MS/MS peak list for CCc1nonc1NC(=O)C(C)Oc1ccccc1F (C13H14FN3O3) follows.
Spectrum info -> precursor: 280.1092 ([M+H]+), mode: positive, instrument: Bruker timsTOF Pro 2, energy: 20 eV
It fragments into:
# 30-100%
139.056 168.077
# 5-30%
69.045 123.055 138.079 140.083 280.108
# 0-5%
72.045 97.040 111.060 114.066 140.046
